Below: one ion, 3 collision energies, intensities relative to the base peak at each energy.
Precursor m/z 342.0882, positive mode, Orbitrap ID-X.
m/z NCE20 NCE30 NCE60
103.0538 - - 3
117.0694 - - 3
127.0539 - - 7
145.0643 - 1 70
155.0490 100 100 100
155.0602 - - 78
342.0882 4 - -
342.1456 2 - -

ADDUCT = [M+H]+
FRAGMENTS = 155.0490 C11H7O+
FORMULA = C19H16ClNO3
SMILES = COc1cc(OC)c(NC(=O)c2cccc3ccccc23)cc1Cl
NAME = N-(5-chloro-2,4-dimethoxyphenyl)-1-naphthamide
